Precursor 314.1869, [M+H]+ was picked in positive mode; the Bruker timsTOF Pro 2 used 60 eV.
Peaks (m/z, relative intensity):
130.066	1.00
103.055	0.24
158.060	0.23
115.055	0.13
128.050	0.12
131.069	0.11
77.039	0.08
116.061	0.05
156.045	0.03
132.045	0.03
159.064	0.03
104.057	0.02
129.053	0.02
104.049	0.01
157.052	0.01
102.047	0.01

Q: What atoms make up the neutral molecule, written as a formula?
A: C18H23N3O2
Q: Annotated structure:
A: CCCC1(C)C(=O)NCCN1Cc1cc2ccccc2[nH]c1=O
